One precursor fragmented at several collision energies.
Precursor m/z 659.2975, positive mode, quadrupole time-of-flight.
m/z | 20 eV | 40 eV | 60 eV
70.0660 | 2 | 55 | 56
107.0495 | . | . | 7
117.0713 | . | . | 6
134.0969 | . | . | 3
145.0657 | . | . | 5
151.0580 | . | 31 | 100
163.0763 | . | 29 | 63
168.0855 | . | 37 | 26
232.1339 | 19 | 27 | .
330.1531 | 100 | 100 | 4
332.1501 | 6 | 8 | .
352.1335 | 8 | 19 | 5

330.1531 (C19H24NO2S+) is most intense at low collision energy but is overtaken by 151.0580 (C9H11S+) at high collision energy.
adduct: [2M+H]+
fragments: 330.1531 C19H24NO2S+; 232.1339 C14H18NO2+; 168.0855 C9H14NS+; 163.0763 C10H11O2+; 151.0580 C9H11S+; 70.0660 C4H8N+
formula: C19H23NO2S
smiles: Cc1ccc(C2CCCN2C(=O)CCCc2ccc(O)cc2)s1
name: 4-(4-hydroxyphenyl)-1-[2-(5-methylthiophen-2-yl)pyrrolidin-1-yl]butan-1-one
